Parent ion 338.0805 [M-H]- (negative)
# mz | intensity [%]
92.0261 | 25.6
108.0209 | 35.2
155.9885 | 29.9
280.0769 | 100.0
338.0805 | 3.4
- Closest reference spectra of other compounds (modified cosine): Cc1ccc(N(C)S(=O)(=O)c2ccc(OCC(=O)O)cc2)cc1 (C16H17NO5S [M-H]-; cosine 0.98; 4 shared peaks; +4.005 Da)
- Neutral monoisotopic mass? 339.0889
- Which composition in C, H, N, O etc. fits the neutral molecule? C14H17N3O5S
- Propose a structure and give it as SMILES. CCN(c1cnn(C)c1)S(=O)(=O)c1ccc(OCC(=O)O)cc1
- Instrument: Bruker timsTOF Pro 2
- Which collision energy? 20/40/60 eV combined
- CCS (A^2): 180.6
